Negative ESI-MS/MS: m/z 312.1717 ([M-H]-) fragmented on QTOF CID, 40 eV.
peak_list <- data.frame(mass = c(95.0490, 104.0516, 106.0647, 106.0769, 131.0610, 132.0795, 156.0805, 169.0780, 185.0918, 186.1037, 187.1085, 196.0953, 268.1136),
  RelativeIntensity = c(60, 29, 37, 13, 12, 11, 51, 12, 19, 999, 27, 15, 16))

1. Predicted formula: C18H23N3O2
2. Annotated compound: 2-cyclobutyl-2-hydroxy-N-[5-methyl-1-(4-methylphenyl)-1H-pyrazol-3-yl]propanamide
3. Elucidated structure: OC(C)(C(=O)Nc1cc(C)n(-c2ccc(C)cc2)n1)C1CCC1
